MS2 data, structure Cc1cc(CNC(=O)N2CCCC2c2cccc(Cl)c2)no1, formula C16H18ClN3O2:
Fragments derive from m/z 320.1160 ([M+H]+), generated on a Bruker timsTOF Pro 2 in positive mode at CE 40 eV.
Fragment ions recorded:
- Large [30-100%]: 129.0703, 130.0781, 165.0470
- Medium [5-30%]: 96.0447, 113.0713, 125.0156, 128.0623, 180.0580
- Small [0-5%]: 115.0551, 138.9948, 163.0313, 208.0529
CCS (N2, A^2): 172.4
